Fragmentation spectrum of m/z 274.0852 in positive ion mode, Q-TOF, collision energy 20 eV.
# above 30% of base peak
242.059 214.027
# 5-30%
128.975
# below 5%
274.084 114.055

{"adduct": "[M+H]+", "fragments": "242.059 C11H13ClNO3+, 214.027 C9H9ClNO3+, 128.975 C5H2ClO2+", "formula": "C12H16ClNO4", "rdbe": "5", "groups": "amide; methoxy; morpholine; furan; aryl chloride", "smiles": "COCCC1COCCN1C(=O)c1ccc(Cl)o1"}
